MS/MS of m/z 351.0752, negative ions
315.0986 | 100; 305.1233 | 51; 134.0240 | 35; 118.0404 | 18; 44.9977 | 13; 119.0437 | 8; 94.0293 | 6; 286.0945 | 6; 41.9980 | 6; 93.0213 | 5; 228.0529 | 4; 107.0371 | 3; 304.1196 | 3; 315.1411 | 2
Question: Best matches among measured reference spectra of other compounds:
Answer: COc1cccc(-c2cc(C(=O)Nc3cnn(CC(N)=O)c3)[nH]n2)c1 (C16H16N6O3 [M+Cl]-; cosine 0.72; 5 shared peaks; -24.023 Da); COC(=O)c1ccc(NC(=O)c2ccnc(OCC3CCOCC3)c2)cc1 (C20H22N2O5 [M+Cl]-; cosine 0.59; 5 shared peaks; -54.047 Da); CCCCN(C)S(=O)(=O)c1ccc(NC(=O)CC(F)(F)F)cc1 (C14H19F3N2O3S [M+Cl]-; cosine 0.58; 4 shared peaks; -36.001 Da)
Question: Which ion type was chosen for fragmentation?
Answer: [M+Cl]-
Question: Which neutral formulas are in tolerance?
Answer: C16H16N2O5 (-0.4 ppm), C22H14F2 (-1.8 ppm), C16H22ClFOS (-1.9 ppm), C17H12N6O (-4.6 ppm); 28 CHNOPSFCl formulas within 5 ppm
Question: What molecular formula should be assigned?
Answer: C16H16N2O5
Question: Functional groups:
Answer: amide; methoxy; benzene ring; pyridine
Question: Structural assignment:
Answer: COCCOc1cc(C(=O)Nc2ccc3c(c2)OCO3)ccn1
Question: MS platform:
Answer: Orbitrap ID-X
Question: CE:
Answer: merged NCE 15/20/60
